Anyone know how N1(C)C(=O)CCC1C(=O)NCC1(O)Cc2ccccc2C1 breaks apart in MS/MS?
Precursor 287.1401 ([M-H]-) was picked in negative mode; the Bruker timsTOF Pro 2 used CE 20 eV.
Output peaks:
141.0671 999 C6H9N2O2-
287.1415 744 C16H19N2O3-
269.1306 336 C16H17N2O2-
181.0609 84 C8H9N2O3-
115.0538 29
